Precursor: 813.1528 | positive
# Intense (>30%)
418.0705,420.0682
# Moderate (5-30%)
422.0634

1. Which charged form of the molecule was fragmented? [2M+Na]+
2. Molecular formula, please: C18H19Cl2N3O3
3. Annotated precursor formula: C36H38Cl4N6NaO6+
4. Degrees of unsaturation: 10
5. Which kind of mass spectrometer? Bruker timsTOF Pro 2
6. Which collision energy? stepped 20/40/60 eV
7. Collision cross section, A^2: 285.9
